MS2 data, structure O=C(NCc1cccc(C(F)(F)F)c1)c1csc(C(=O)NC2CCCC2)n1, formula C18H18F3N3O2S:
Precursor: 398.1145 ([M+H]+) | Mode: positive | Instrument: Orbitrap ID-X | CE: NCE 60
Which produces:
mz,intensity,formula
69.0694,36,C5H9+
109.0446,51,C7H6F+
111.9849,33,C4H2NOS+
116.0491,27,C8H6N+
129.9955,144,
159.0415,999,C8H6F3+
173.0021,39,
241.0646,35,
